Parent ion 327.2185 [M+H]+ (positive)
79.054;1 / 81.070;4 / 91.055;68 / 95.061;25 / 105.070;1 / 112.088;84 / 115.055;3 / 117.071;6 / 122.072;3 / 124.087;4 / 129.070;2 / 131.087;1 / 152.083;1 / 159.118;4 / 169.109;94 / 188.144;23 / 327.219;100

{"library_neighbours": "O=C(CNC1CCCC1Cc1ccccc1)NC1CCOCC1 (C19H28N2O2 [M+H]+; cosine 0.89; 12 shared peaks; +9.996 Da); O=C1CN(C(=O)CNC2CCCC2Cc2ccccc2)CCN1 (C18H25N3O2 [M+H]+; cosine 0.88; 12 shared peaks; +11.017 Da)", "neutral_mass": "326.2107", "formula": "C19H26N4O", "smiles": "Cc1n[nH]c(C)c1NC(=O)CNC1CCCC1Cc1ccccc1", "name": "2-[(2-benzylcyclopentyl)amino]-N-(3,5-dimethyl-1H-pyrazol-4-yl)acetamide", "instrument": "Bruker timsTOF Pro 2", "collision_energy": "20/40/60 eV combined", "ccs": "179.3"}
